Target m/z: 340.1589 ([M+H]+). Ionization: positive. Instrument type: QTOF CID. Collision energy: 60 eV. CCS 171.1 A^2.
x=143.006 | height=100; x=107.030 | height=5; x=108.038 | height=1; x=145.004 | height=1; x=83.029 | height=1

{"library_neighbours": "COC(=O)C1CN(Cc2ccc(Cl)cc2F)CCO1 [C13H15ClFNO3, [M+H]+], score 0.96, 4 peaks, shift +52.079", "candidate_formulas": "C17H23ClFN3O (+0.8 ppm), C7H21ClF3N9O (+1.9 ppm), C13H27FN3O2PS (-8.7 ppm), C20H19F2N3 (-9.1 ppm), C21H17N5 (+9.5 ppm); 40 CHNOPSFCl formulas within 10 ppm", "formula": "C17H23ClFN3O", "rdbe": "7", "groups": "amide, tertiary amine, benzene ring, piperidine, pyrrolidine, aryl fluoride, aryl chloride", "smiles": "NC(=O)C1CCCN1C1CCN(Cc2cc(F)ccc2Cl)CC1", "name": "1-{1-[(2-chloro-5-fluorophenyl)methyl]piperidin-4-yl}pyrrolidine-2-carboxamide"}
